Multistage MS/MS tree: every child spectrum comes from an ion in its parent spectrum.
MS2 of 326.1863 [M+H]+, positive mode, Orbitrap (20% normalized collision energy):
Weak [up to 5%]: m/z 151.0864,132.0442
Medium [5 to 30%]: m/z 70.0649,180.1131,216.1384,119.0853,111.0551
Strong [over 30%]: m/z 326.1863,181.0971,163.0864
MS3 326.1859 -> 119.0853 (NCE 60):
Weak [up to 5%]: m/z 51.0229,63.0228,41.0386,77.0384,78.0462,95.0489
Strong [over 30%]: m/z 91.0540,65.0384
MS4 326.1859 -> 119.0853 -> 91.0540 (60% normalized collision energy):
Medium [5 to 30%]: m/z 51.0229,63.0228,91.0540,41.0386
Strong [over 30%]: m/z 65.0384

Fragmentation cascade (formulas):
C19H24N3O2+ -(C10H13N3O2)-> C9H11+ -(C2H4)-> C7H7+
1. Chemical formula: C19H23N3O2
2. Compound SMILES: CCC(C(=O)N1CC(Cn2nc(C)ccc2=O)C1)c1ccccc1
